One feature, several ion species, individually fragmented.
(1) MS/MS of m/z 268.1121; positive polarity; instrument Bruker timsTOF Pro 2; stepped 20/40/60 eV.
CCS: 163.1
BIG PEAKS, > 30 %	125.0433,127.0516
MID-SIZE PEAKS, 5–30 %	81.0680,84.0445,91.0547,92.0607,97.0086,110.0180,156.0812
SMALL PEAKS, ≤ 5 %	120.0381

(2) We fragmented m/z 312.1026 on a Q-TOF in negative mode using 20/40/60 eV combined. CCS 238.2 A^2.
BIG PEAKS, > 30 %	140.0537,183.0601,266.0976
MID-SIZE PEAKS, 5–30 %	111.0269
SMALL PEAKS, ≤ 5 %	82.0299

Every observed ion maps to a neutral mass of 267.1048 from 268.1121 as [M+H]+, 267.1044 from 312.1026 as [M+HCOO]-.
1. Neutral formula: C12H17N3O2S
2. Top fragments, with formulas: from the [M+HCOO]- precursor, 266.0976 C12H16N3O2S-, 183.0601 C8H11N2OS-, 140.0537 C7H10NS-, 111.0269 C6H7S-, 82.0299 C4H4NO-
3. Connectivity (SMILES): CCc1ccc(CNC(=O)NC2CNC(=O)C2)s1
